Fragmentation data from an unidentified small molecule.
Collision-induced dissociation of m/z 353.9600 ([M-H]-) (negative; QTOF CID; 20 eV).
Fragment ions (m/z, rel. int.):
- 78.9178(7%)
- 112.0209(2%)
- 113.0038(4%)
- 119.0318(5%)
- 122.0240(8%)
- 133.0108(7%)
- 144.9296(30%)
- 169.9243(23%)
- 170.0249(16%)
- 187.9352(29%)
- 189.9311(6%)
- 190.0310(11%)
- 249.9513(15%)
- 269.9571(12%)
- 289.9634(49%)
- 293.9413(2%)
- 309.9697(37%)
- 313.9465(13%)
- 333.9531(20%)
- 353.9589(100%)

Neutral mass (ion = [M-H]-): 353.9600 + 1.0073 = 354.9673 Da.
Allowing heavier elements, C11H9BrF3NO4 fits at +1.6 ppm (RDBE 6).
Identify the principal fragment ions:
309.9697 C10H8BrF3NO2-, loss of carbon dioxide (CO2)
289.9634 C10H7BrF2NO2-, loss of CHFO2
187.9352 C5H3BrNO2-, loss of C6H5F3O2
169.9243 C5HBrNO-, loss of C6H7F3O3
144.9296 C4H2BrO-, loss of C7H6F3NO3
Fragment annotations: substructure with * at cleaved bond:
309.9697 *C1CN(C(=O)c2occc2Br)CC1C(F)(F)F
187.9352 *N(*)C(=O)c1occc1Br
144.9296 *c1occc1Br
Match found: C11H9BrF3NO4 / O=C(O)C1CN(C(=O)c2occc2Br)CC1C(F)(F)F
